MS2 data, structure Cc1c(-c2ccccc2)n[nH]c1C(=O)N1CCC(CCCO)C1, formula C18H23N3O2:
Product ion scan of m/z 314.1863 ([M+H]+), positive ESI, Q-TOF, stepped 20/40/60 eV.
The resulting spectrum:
# large, over 30%
185.0713, 314.1865
# medium, 5 to 30%
103.0546, 128.0622, 130.0654, 130.1231
# small, up to 5%
77.0391, 104.0521, 112.1125, 127.0545, 129.0697, 140.0498
Ion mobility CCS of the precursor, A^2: 180.6
